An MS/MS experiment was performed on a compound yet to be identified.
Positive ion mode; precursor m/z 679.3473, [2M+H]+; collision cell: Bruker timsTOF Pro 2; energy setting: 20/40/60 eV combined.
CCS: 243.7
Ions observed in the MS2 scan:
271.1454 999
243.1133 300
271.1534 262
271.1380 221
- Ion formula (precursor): C36H43N10O4+
- Top-ranked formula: C18H21N5O2
- In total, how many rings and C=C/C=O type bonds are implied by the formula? 11
- Please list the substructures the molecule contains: ester, aniline nitrogen, benzene ring, pyridine
- Structure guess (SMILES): c12ccccc1c(C)c(C(=O)OCC)c(N(C)CCn1cnnc1)n2
